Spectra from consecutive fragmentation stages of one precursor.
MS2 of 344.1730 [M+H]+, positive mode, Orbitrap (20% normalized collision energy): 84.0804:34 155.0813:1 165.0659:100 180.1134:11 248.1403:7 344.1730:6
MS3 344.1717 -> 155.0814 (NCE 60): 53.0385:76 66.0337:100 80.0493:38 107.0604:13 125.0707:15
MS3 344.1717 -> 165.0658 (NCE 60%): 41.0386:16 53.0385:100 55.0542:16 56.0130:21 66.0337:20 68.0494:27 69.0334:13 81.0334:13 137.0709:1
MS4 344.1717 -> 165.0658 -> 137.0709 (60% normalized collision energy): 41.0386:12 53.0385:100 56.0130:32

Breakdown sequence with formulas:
C17H22N5O3+ -(C9H13N3O)-> C8H9N2O2+ -(CO)-> C7H9N2O+
formula: C17H21N5O3
smiles: Cc1ncn(CC(=O)N2CCCC(Oc3ncccn3)C2)c(=O)c1C
